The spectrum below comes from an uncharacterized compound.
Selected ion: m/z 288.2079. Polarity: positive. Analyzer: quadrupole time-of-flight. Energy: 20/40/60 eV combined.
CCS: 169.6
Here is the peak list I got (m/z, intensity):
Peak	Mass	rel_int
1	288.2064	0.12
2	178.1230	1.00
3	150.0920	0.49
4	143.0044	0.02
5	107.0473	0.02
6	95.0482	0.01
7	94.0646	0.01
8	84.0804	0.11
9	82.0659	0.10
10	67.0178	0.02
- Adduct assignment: [M+H-CH3OH]+
- What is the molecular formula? C18H29N3O2
- Proposed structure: COC1(CC(=O)N2CCCC2Cn2ccnc2C(C)C)CCC1
